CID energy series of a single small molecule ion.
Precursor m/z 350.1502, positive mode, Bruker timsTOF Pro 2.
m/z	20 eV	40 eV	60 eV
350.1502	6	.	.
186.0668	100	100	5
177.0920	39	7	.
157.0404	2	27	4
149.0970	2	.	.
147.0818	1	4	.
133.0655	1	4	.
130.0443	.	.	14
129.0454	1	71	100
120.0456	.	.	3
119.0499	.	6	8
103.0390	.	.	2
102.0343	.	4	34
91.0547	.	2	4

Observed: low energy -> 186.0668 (C10H8N3O+) base peak; high energy -> 129.0454 (C8H5N2+) base peak.
{"adduct": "[M+H]+", "formula": "C20H19N3O3", "smiles": "O=C(c1nncc2ccccc12)N1CC2(CCOCC2)C1c1ccco1"}
